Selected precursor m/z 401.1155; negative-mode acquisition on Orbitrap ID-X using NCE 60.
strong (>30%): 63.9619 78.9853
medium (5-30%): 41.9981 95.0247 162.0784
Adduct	[M-H]-
Neutral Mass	402.1225
Formula	C18H21F3N2O3S
Fragments	95.0247 C4H3N2O-; 78.9853 CH3O2S-; 63.9619 O2S-
Groups	sulfone, benzene ring, trifluoromethyl
Smiles	CC(c1nc(C2(c3cccc(C(F)(F)F)c3)CCCCC2)no1)S(C)(=O)=O
